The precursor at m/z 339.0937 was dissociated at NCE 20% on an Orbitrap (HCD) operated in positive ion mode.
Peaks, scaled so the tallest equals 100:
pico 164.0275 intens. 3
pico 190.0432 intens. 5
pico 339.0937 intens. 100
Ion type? [M+H]+
State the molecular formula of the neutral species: C14H18N4O2S2
Assigned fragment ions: 190.0432 C9H8N3S+
Product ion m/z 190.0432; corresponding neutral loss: C5H11NO2S
Enter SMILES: CN(CC1CN(c2ncnc3ccsc23)C1)S(=O)(=O)C1CC1
What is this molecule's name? N-methyl-N-[(1-{thieno[3,2-d]pyrimidin-4-yl}azetidin-3-yl)methyl]cyclopropanesulfonamide
